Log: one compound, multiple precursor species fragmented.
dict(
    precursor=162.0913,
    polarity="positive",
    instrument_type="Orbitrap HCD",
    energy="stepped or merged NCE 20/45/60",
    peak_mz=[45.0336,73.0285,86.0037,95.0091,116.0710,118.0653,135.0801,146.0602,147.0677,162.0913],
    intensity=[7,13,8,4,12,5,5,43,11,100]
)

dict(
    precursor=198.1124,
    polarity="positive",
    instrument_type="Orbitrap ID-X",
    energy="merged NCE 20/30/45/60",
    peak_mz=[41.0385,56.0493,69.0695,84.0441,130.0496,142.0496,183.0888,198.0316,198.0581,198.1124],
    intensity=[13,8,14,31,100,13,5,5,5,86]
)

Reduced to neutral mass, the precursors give 197.1052 from 162.0913 as [M+H-2H2O]+, 197.1051 from 198.1124 as [M+H]+.
{"formula": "C10H15NO3", "fragments": "from the [M+H-2H2O]+ precursor, 147.0677 C9H9NO+; 146.0602 C9H8NO+; 135.0801 C9H11O+; 118.0653 C8H8N+; 45.0336 C2H5O+", "smiles": "O=C(O)C1CC(=O)N(C2CCCC2)C1", "name": "1-cyclopentyl-5-oxopyrrolidine-3-carboxylic acid"}
